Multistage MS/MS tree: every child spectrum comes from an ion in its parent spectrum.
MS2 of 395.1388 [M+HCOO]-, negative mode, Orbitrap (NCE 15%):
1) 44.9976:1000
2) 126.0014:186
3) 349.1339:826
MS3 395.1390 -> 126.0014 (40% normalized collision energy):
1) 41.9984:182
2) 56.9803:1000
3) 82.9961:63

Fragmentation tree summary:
C17H23N4O5S- -(C12H19N3O4)-> C5H4NOS-
FORMULA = C16H22N4O3S
SMILES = CN1CCC(N2CCC(NC(=O)c3ccc(C(N)=O)s3)CC2)C1=O
